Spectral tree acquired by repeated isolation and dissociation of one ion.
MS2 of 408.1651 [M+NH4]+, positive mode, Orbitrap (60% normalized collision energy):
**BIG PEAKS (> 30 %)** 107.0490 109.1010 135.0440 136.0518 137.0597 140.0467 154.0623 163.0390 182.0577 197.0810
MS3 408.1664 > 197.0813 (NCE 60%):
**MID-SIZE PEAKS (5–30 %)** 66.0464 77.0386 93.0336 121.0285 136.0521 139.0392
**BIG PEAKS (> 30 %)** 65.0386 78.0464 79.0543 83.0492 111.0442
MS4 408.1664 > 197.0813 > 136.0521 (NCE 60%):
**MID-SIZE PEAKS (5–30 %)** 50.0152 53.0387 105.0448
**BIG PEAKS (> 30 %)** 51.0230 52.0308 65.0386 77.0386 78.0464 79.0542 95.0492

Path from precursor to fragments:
C20H26NO8+ -(C10H13NO4)-> C10H13O4+ -(C2H5O2)-> C8H8O2+
Formula	C20H22O8
Smiles	COC1=C(OC)C(=O)C(C2COc3c(cc(OC)c(OC)c3OC)C2)=CC1=O
Name	Abruquinone b
